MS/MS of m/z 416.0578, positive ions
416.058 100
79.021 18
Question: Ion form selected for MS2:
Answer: [M+Na]+
Question: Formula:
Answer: C17H20BrN3O3
Question: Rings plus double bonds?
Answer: 9
Question: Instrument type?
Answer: Orbitrap ID-X
Question: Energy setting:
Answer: stepped or merged NCE 20/45/60
